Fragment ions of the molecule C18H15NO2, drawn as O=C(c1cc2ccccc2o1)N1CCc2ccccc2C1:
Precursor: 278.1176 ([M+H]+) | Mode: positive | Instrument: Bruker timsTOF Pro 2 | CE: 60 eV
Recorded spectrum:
strong (>30%): 89.0387 145.0289
medium (5-30%): 91.0545 115.0546 142.0655
weak (<5%): 117.0703 140.0497
Collision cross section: 164.3
